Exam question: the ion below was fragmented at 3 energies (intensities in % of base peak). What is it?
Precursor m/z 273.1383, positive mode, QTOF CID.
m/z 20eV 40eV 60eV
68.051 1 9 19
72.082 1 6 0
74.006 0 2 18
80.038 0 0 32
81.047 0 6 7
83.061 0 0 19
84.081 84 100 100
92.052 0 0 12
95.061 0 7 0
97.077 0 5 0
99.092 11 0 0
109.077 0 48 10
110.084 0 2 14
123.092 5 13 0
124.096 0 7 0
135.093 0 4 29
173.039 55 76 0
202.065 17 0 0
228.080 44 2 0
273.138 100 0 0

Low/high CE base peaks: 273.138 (C11H21N4O2S+) / 84.081 (C5H10N+).
State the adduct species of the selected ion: [M+H]+
Assigned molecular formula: C11H20N4O2S
Give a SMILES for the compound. CCn1cc(S(=O)(=O)N2CC(N(C)C)C2)nc1C
